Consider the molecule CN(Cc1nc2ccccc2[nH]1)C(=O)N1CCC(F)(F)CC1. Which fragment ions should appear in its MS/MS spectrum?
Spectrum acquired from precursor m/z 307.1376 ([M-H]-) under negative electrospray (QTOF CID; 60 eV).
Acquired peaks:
(80.051,100) = C5H6N-,
(85.040,6) = C3H5N2O-,
(100.057,5) = C5H7FN-,
(109.053,7),
(117.046,40) = C7H5N2-,
(122.049,9),
(130.054,64) = C8H6N2-,
(131.061,25) = C8H7N2-,
(137.073,20) = C7H9N2O-,
(142.041,58) = C8H4N3-,
(158.072,12) = C9H8N3-,
(160.088,14) = C9H10N3-
Ion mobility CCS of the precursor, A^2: 170.4
